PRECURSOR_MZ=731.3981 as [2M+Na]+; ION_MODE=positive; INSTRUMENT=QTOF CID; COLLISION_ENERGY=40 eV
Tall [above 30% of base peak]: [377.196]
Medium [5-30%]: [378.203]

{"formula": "C20H26N4O2"}
